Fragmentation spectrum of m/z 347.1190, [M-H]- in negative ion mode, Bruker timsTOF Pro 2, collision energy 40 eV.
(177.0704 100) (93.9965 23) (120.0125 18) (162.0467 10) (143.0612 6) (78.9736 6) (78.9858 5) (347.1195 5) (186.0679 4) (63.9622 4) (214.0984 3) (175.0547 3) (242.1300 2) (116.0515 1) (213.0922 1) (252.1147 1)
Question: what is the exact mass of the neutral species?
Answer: 348.1256
Question: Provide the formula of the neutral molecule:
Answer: C16H20N4O3S
Question: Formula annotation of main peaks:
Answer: 186.0679 C10H8N3O-; 177.0704 C6H13N2O2S-; 162.0467 C5H10N2O2S-; 143.0612 C9H7N2-; 120.0125 C3H6NO2S-; 93.9965 CH4NO2S-; 78.9858 CH3O2S-; 78.9736 HNO2S-
Question: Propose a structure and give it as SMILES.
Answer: CS(=O)(=O)NC1CCN(C(=O)c2cnn(-c3ccccc3)c2)CC1
